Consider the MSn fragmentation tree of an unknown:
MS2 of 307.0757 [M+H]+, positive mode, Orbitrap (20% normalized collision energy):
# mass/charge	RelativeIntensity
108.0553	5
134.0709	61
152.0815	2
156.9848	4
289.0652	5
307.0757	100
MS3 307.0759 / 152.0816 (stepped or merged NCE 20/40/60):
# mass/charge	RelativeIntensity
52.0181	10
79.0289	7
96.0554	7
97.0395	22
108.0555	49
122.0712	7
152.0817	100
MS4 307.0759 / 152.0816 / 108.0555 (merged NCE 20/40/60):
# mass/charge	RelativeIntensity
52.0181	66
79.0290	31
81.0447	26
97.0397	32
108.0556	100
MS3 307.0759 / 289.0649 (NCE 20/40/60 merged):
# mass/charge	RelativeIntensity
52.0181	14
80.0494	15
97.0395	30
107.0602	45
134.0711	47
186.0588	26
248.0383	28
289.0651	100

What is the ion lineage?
C14H13ClFN4O+, minus H2O gives C14H11ClFN4+
Q: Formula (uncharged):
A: C14H12ClFN4O
Q: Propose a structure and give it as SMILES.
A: Clc1cc(F)cc(C(=O)NC2CN(c3cnccn3)C2)c1
Q: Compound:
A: 3-chloro-5-fluoro-N-[1-(pyrazin-2-yl)azetidin-3-yl]benzamide
